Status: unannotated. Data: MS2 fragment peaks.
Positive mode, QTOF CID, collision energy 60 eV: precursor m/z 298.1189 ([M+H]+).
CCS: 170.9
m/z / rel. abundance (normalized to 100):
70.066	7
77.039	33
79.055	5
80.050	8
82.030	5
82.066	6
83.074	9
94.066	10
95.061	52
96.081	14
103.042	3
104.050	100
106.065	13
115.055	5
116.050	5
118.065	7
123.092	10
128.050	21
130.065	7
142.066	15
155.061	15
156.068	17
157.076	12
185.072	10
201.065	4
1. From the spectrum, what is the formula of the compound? C16H15N3O3
2. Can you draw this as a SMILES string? c1(C(=O)N2CCCC2C(=O)O)cnc(-c2ccccc2)nc1
